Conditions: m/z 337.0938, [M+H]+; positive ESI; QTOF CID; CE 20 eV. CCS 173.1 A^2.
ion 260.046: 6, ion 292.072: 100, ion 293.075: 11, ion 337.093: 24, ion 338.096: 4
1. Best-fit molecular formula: C14H16ClF3N2O2
2. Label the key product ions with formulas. 292.072 C13H14ClF3NO+; 260.046 C12H10ClF3N+
3. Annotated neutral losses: CH3NO (formamide (or NH3 + CO)) to 292.072
4. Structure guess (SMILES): COC1CC(C(N)=O)N(Cc2cc(Cl)cc(C(F)(F)F)c2)C1
